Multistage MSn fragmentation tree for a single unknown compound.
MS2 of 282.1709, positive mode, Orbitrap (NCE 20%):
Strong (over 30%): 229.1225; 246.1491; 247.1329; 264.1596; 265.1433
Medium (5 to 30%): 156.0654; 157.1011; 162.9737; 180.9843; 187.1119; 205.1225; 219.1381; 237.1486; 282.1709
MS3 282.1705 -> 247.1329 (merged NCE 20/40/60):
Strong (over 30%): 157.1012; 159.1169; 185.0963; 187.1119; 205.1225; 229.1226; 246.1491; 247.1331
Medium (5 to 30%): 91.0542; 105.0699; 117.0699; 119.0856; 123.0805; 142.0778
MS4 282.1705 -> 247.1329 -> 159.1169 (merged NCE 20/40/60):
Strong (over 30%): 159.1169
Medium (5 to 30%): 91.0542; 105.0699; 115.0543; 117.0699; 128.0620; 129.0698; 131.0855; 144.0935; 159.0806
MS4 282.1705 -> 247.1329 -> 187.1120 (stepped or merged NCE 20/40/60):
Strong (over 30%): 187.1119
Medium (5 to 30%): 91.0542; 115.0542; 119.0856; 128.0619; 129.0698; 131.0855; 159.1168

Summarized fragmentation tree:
C15H24NO4+ -(H5NO)-> C15H19O3+ -(C3H4O3)-> C12H15+
C15H24NO4+ -(H5NO)-> C15H19O3+ -(C2H4O2)-> C13H15O+
Which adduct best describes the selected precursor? [M+H]+. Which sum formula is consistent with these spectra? C15H23NO4. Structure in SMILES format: O=C1C(=CCC(CC(N)=O)CC(=O)O)CC(C)CC1C. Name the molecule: Secocycloheximide A.
